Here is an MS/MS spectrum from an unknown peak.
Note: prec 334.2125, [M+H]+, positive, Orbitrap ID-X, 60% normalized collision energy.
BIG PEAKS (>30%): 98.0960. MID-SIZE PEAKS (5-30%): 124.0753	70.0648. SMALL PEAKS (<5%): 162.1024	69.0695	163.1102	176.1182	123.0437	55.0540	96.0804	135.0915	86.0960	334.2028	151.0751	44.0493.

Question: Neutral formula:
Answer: C18H27N3O3
Question: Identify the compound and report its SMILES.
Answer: C(C)Oc1ccc(C=NNC(=O)CN2CCCCC2)cc1OCC
Question: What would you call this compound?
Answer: N'-(3,4-diethoxybenzylidene)-2-(1-piperidinyl)acetohydrazide
